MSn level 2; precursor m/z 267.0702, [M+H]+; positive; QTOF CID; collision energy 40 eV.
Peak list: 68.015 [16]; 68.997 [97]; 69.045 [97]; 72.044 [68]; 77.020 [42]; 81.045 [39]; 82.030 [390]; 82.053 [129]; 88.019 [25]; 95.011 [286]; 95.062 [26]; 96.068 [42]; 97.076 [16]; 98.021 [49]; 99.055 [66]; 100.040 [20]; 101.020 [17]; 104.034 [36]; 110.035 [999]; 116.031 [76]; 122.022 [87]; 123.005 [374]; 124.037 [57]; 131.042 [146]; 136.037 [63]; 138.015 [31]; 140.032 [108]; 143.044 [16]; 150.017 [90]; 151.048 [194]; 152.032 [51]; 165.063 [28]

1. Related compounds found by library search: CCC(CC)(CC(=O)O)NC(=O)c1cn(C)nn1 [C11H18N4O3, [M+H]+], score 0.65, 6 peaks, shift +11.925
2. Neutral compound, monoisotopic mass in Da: 266.0627
3. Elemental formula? C8H9F3N4O3
4. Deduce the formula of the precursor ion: C8H10F3N4O3+
5. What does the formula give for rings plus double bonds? 5
6. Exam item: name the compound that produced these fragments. 4,4,4-trifluoro-3-[(1-methyl-1H-1,2,3-triazol-4-yl)formamido]butanoic acid
7. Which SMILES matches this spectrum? Cn1cc(C(=O)NC(CC(=O)O)C(F)(F)F)nn1
